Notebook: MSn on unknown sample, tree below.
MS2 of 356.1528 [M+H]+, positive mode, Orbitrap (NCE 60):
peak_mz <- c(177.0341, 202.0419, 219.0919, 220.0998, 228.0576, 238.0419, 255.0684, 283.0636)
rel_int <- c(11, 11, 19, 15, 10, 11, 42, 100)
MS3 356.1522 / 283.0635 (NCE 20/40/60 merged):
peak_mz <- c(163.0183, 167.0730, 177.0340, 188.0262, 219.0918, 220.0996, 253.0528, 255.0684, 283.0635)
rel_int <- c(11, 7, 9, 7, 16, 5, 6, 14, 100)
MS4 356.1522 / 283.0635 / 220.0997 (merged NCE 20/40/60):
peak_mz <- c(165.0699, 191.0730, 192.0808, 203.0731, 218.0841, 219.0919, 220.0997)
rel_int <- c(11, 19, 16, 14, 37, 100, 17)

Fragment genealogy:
C20H23ClN3O+, minus C4H11N gives C16H12ClN2O+, minus CClO gives C15H12N2+
{"formula": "C20H22ClN3O", "smiles": "CCN(CC)Cc1cc(Nc2ccnc3cc(Cl)ccc23)ccc1O", "name": "amodiaquine"}
